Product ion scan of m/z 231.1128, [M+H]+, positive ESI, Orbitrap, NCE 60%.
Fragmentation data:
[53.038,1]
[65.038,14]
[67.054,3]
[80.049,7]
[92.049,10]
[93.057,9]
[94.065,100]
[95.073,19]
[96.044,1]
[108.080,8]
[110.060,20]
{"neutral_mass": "230.1055", "precursor_ion": "C13H15N2O2+", "fragments": "110.060 C6H8NO+; 95.073 C6H9N+; 94.065 C6H8N+; 93.057 C6H7N+; 92.049 C6H6N+", "formula": "C13H14N2O2", "rdbe": "8", "groups": "carboxylic acid; pyridine", "smiles": "C(=O)(O)c1cc(C)n(Cc2ccccn2)c1C"}
